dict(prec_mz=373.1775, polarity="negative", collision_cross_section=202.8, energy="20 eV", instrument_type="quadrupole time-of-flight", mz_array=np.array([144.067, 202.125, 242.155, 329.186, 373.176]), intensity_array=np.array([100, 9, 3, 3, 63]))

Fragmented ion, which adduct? [M-H]-
Formulas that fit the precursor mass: C20H26N2O5 (+1.6 ppm), C14H27N6O4P (+4.4 ppm), C13H26F4N6S (-7.5 ppm), C16H27F5N2S (+8.7 ppm); 75 CHNOPSFCl formulas within 10 ppm
Neutral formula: C20H26N2O5
The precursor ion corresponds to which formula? C20H25N2O5-
Key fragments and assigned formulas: 144.067 C6H10NO3-
Resolved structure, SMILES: c1cc(N2CCC(C(=O)N3CCOC(CC(=O)O)C3)C2=O)ccc1C(C)C
Which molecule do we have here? 2-(4-{2-oxo-1-[4-(propan-2-yl)phenyl]pyrrolidine-3-carbonyl}morpholin-2-yl)acetic acid
